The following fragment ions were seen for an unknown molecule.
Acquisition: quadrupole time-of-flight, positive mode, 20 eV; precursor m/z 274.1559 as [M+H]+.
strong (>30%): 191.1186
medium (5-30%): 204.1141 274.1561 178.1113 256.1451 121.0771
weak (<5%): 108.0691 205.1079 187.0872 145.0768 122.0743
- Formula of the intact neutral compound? C15H19N3O2
- SMILES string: Cc1cc(CNc2cccc(NC(=O)C(C)C)c2)no1
